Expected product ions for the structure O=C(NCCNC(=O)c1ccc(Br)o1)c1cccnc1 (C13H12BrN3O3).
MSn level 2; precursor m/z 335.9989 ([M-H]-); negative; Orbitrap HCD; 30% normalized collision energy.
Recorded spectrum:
strong (>30%): 41.9980 [CNO-] 78.9182 [Br-]
medium (5-30%): 190.0612 [C9H8N3O2-] 335.9966 [C13H11BrN3O3-]
weak (<5%): 65.0027 [C4HO-] 187.9350 [C5H3BrNO2-]
